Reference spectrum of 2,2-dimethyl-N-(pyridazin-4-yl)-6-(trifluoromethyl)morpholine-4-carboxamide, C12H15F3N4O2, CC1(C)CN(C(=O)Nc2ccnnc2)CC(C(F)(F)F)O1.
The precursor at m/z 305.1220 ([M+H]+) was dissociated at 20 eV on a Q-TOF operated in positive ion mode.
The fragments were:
strong (>30%): 122.0355 305.1225 [C12H16F3N4O2+]
medium (5-30%): 184.0953 [C7H13F3NO+] 210.0742 [C8H11F3NO2+]
weak (<5%): 97.0401 156.0275 [C4H5F3NO2+]
